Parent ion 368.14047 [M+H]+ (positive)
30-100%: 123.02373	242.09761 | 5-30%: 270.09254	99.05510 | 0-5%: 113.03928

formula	C20H18FN3O3
precursor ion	C20H19FN3O3+
groups	amide; benzene ring; aryl fluoride
smiles	Cc1cc(NC(=O)C(Cc2ccccc2)NC(=O)c2ccc(F)cc2)no1
instrument	Orbitrap ID-X
collision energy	NCE 15/20/60 merged
